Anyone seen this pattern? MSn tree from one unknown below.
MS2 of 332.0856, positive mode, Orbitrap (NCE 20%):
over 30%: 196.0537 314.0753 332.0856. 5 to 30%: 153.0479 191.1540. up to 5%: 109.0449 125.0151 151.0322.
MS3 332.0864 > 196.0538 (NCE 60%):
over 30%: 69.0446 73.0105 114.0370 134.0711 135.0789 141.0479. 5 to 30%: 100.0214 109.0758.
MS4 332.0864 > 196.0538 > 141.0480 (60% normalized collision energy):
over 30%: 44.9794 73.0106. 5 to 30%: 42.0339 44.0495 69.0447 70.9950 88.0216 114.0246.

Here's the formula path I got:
C16H15FN3O2S+ -(C8H5FO)-> C8H10N3OS+ -(C2HNO)-> C6H9N2S+
ADDUCT: [M+H]+
FORMULA: C16H14FN3O2S
SMILES: Cc1nc2scc(C)n2c(=O)c1NC(=O)Cc1ccc(F)cc1
